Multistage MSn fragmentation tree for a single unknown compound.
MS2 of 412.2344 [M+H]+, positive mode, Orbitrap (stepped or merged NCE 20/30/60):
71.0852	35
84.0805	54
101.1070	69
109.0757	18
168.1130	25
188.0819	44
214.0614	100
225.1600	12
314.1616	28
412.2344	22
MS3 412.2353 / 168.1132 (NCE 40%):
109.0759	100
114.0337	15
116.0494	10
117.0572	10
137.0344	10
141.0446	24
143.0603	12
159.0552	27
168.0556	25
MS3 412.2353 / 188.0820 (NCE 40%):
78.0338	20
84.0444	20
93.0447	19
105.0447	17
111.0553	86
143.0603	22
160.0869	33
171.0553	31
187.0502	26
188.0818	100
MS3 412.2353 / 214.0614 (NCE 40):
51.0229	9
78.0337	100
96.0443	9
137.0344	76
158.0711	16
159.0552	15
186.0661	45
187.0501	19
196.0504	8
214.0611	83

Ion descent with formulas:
C22H30N5O3+, minus C12H20N2O2 gives C10H10N3O+
C22H30N5O3+, minus C11H22N2O gives C11H8N3O2+
Formula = C22H29N5O3
Smiles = c1cc(Oc2cccnc2)ncc1NC(=O)NC1CCN(C(=O)C(CC)CC)CC1
